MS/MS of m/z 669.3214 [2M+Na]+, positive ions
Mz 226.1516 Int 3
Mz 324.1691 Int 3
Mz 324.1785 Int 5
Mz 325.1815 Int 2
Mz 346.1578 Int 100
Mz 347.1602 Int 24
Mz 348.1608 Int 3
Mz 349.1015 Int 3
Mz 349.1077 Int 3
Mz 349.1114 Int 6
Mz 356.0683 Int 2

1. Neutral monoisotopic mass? 323.1667
2. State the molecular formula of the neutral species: C16H25N3O2S
3. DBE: 6
4. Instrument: Bruker timsTOF Pro 2
5. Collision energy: 40 eV
6. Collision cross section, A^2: 245.3
